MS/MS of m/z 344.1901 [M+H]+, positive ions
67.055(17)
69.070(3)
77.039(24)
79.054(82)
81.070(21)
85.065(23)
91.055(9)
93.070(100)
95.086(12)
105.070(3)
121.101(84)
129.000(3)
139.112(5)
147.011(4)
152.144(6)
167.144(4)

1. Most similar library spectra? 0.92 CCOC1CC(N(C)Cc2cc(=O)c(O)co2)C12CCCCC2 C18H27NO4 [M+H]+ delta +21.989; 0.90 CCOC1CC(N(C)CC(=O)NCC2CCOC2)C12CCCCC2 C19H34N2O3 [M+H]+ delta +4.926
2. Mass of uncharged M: 343.1817
3. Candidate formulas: C17H29NO4S (+3.2 ppm), C15H26FN5OS (-4.0 ppm), C11H30N5O3PS (+6.2 ppm), C12H27F2N5O2S (-7.4 ppm), C21H21N5 (+9.1 ppm); 35 CHNOPSFCl formulas within 10 ppm
4. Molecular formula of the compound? C17H29NO4S
5. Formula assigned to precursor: C17H30NO4S+
6. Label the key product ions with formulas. 121.101 C9H13+, 93.070 C7H9+, 85.065 C5H9O+, 79.054 C6H7+, 77.039 C6H5+
7. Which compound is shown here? N-{3-ethoxyspiro[3.5]nonan-1-yl}-N-methyl-1,1-dioxo-1lambda6-thiolane-3-carboxamide
8. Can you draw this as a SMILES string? CCOC1CC(N(C)C(=O)C2CCS(=O)(=O)C2)C12CCCCC2
9. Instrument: Bruker timsTOF Pro 2
10. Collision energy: 40 eV
11. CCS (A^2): 184.2
